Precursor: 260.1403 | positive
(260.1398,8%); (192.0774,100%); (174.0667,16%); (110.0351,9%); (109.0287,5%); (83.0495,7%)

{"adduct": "[M+H]+", "neutral_mass": "259.1321", "formula": "C14H17N3O2", "fragments": "192.0774 C9H10N3O2+, 174.0667 C9H8N3O+, 110.0351 C4H4N3O+", "groups": "amide, furan, pyrazole", "smiles": "Cc1occc1C(=O)Nc1ccnn1C1CCCC1", "instrument": "Bruker timsTOF Pro 2", "collision_energy": "20 eV", "ccs": "161.8"}
